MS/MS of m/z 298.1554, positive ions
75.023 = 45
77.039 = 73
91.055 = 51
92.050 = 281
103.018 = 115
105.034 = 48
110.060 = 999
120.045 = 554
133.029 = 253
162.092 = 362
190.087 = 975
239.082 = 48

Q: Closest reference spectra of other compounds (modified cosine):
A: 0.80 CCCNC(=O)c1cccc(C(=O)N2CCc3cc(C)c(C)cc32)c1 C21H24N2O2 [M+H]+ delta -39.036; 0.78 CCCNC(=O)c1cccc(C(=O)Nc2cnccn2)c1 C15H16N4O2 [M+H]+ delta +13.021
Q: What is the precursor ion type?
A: [M+H]+
Q: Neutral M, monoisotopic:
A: 297.1477
Q: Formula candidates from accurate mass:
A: C10H19N9S (-1.0 ppm), C17H19N3O2 (+1.3 ppm), C9H24ClN7S (-7.1 ppm); 22 CHNOPSFCl formulas within 10 ppm
Q: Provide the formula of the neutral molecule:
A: C17H19N3O2
Q: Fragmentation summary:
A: 190.087 C11H12NO2+; 162.092 C10H12NO+; 133.029 C8H5O2+; 120.045 C7H6NO+; 103.018 C7H3O+; 92.050 C6H6N+; 91.055 C7H7+; 77.039 C6H5+
Q: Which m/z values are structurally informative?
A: 105.034 = benzoyl, 77.039 = phenyl
Q: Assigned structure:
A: CCCNC(=O)c1cccc(C(=O)Nc2ccnc(C)c2)c1
Q: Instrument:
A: Bruker timsTOF Pro 2
Q: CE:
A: 40 eV
Q: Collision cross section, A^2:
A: 184.3
